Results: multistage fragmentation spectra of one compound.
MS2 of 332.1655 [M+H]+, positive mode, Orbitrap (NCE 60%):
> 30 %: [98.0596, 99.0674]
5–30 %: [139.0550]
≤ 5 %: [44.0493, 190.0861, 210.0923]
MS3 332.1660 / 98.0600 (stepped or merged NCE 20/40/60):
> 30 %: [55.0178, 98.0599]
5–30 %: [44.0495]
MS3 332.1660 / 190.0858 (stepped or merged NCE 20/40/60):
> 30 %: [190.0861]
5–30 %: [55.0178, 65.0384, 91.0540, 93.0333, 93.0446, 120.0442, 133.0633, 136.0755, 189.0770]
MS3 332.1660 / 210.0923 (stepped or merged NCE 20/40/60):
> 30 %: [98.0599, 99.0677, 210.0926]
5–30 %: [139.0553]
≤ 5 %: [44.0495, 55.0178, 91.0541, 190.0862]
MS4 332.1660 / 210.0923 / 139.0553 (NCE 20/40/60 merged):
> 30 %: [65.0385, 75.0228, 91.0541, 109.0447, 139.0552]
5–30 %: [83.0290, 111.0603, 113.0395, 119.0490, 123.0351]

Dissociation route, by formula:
C19H23FNO3+, minus C14H15FO2 gives C5H8NO+
C19H23FNO3+, minus C8H11FO gives C11H12NO2+
C19H23FNO3+, minus C8H10O gives C11H13FNO2+, minus C3H5NO gives C8H8FO+
formula	C19H22FNO3
smiles	C(C)(Oc1ccccc1F)C(=O)NCCOc1cc(C)cc(C)c1
